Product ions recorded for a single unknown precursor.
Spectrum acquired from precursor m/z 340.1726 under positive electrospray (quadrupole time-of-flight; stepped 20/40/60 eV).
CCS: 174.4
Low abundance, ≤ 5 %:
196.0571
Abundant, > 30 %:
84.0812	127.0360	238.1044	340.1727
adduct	[M+H]+
neutral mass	339.1646
fragments	238.1044 C13H14F2NO+, 127.0360 C7H5F2+, 84.0812 C5H10N+
formula	C18H23F2NO3
rdbe	7
groups	amide, benzene ring, piperidine, aryl fluoride
smiles	O=C(Cc1ccc(F)c(F)c1)N1CCC(OCC2CCOC2)CC1
